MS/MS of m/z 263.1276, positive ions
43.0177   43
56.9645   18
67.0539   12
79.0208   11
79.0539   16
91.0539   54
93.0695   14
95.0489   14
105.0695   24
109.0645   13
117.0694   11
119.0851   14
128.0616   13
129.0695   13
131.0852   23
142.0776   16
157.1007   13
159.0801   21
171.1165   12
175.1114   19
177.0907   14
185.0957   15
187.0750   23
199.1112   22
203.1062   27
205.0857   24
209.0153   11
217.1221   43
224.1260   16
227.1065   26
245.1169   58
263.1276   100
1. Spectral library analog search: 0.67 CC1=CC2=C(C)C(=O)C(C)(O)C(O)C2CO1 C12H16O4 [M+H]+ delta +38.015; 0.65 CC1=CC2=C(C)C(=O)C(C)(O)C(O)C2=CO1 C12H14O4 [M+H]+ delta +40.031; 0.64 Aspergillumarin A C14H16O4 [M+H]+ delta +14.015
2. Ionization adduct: [M+H-H2O]+
3. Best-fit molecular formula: C15H20O5
4. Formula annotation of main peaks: 245.1169 C15H17O3+; 217.1221 C14H17O2+; 43.0177 C2H3O+
5. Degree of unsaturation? 6
6. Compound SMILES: C=C1C(=O)OC2OC3(C)CCC4C(C)CCC1C24OO3
7. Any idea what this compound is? Artemisitene
8. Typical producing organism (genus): Artemisia
9. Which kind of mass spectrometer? Orbitrap ID-X
10. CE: NCE 15/20/60 merged
